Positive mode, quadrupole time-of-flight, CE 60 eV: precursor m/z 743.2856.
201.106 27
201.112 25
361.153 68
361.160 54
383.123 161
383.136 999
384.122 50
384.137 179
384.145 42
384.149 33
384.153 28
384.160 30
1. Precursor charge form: [2M+Na]+
2. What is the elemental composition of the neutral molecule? C22H20N2O3
